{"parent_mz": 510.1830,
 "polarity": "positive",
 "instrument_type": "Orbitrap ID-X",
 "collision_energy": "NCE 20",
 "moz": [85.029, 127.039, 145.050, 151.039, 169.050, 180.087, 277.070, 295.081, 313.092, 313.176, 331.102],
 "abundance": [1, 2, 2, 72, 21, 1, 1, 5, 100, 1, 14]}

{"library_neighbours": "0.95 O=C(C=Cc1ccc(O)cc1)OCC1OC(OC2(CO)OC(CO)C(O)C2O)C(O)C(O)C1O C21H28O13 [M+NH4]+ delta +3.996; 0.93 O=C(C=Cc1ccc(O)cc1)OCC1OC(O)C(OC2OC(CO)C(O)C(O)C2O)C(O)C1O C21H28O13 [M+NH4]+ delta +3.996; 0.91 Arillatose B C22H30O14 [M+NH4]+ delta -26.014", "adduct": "[M+NH4]+", "neutral_mass": "492.1479", "formula": "C20H28O14", "class": "Hydrolyzable tannins", "name": "6-O-Vanilloylsucrose", "smiles": "c1c(C(=O)OCC2OC(OC3(CO)OC(CO)C(O)C3O)C(O)C(O)C2O)ccc(O)c1OC"}
